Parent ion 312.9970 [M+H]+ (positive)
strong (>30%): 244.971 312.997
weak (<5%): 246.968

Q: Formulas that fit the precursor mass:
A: C8H7ClF2N4O3S (+0.6 ppm), C13H10Cl2N2OS (+2.0 ppm), C13H6F2O5S (-2.2 ppm), C14H4F4O2S (+9.3 ppm); 87 CHNOPSFCl formulas within 10 ppm
Q: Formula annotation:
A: C13H10Cl2N2OS
Q: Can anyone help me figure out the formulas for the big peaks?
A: 244.971 C9H7Cl2N2S+
Q: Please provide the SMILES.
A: O=C(Nc1nc(-c2cc(Cl)ccc2Cl)cs1)C1CC1
Q: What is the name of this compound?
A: N-[4-(2,5-dichlorophenyl)-1,3-thiazol-2-yl]cyclopropanecarboxamide
Q: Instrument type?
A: Bruker timsTOF Pro 2
Q: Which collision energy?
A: 20 eV
Q: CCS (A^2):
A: 167.9
